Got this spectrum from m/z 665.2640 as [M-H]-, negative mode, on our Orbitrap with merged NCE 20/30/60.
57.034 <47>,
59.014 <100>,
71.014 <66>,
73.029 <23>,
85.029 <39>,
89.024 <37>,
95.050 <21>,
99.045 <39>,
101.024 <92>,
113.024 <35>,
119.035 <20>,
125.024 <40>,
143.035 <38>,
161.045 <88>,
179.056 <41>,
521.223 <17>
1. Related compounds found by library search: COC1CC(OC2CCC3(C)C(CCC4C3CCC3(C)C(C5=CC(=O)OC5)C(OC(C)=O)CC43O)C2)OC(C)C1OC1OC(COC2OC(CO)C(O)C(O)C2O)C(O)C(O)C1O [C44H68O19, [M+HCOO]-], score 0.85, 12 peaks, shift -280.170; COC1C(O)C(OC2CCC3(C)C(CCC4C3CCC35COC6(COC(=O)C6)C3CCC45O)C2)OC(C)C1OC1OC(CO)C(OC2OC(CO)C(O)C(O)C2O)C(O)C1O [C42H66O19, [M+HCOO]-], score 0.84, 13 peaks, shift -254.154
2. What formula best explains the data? C29H46O17
3. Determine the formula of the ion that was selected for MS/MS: C29H45O17-
4. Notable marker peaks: 113.024 = hexuronic-acid or hexose ring fragment; 59.014 = acetate or sugar cross-ring ion
5. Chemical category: Lipids and lipid-like molecules > Saccharolipids
6. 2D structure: C=CC(C)(CCC=C(C)C(=O)OC)OC1OC(COC(=O)CC(C)(O)CC(=O)O)C(OC2OC(CO)C(O)C(O)C2O)C(O)C1O
